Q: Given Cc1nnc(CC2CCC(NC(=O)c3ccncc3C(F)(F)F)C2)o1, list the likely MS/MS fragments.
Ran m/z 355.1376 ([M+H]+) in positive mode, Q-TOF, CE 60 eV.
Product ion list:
[76.019, 6]
[79.055, 9]
[81.070, 9]
[99.056, 40]
[103.030, 23]
[119.011, 19]
[126.016, 10]
[131.025, 30]
[146.022, 100]
[148.038, 20]
[165.103, 4]
[174.017, 25]
CCS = 174.3
